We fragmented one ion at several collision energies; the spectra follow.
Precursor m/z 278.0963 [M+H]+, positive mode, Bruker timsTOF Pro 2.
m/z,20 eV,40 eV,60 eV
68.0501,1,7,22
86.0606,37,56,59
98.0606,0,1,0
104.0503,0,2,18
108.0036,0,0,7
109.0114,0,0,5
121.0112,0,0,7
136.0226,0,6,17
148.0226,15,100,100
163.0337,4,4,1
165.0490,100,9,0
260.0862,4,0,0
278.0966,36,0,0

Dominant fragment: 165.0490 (C8H9N2S+) at low energy, 148.0226 (C8H6NS+) at high energy.
FRAGMENTS	165.0490 C8H9N2S+, 148.0226 C8H6NS+, 136.0226 C7H6NS+, 86.0606 C4H8NO+, 68.0501 C4H6N+
FORMULA	C13H15N3O2S
SMILES	O=C(NCc1nc2ccccc2s1)C1CC(O)CN1
